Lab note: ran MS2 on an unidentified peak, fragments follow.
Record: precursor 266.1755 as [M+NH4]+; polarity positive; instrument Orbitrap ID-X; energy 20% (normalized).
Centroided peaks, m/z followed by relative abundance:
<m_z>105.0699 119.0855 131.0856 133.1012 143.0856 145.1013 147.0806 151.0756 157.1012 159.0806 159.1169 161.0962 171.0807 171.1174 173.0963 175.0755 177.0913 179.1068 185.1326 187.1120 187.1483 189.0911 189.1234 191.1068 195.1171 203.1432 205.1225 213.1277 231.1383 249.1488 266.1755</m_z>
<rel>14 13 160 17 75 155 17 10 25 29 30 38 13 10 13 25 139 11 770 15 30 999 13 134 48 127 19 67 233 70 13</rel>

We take [M+NH4]+, so the intact neutral weighs 266.1755 - 18.0338 = 248.1417 Da.
At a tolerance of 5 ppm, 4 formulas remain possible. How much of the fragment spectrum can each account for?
C8H20N6OS -1.0 ppm, 7%
C15H20O3 +1.7 ppm, 30%
C13H22F2S +2.6 ppm, 2%
C12H21FO4 -2.9 ppm, 0%
Fragment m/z 131.0856 (C10H11+) is derivable from C15H20O3 only; C8H20N6OS lacks the atoms for it.
Selected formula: C15H20O3 (error +1.7 ppm, RDBE 6).
My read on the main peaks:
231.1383 C15H19O2+, loss of H5NO
203.1432 C14H19O+, loss of CH5NO2
191.1068 C12H15O2+, loss of C3H9NO
189.0911 C12H13O2+, loss of C3H11NO
185.1326 C14H17+, loss of CH7NO3
177.0913 C11H13O2+, loss of C4H11NO
145.1013 C11H13+, loss of C4H11NO3
143.0856 C11H11+, loss of C4H13NO3
131.0856 C10H11+, loss of C5H13NO3
Candidate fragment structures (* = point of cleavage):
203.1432 *C(=C)C1CCC(C)C2CCC3(C)OC3C12*
191.1068 *CCC1C(C)CCC2C(=C)C(=O)OC21*
189.0911 *CCC1C(C)CCC2C(=C)C(=O)OC21*
177.0913 *CC1C(C)CCC2C(=C)C(=O)OC21*
Class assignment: Lipids and lipid-like molecules > Prenol lipids > Terpene lactones
The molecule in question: Arteannuin B (C15H20O3), SMILES C=C1C(=O)OC23C1CCC(C)C2CCC1(C)OC13.
